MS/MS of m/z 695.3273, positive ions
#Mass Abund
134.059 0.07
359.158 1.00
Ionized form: [2M+Na]+
What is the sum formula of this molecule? C17H24N2O5
What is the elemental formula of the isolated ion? C34H48N4NaO10+
Best-matching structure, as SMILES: COc1ccc(CCNC(=O)N2CCCC(C(=O)O)C2)c(OC)c1
Instrument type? Bruker timsTOF Pro 2
Which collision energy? 60 eV
Collision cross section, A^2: 240.6
